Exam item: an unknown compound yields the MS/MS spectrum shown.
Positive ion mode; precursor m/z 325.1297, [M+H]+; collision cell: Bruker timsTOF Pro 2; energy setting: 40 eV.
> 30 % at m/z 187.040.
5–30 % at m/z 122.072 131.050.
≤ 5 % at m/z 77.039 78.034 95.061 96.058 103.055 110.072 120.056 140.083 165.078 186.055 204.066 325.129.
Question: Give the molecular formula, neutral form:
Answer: C17H16N4O3
Question: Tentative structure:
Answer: C1CC(NC(=O)c2ccc(Oc3ccccc3)o2)Cn2ncnc21
Question: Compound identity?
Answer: 5-phenoxy-N-{5H,6H,7H,8H-[1,2,4]triazolo[1,5-a]pyridin-6-yl}furan-2-carboxamide
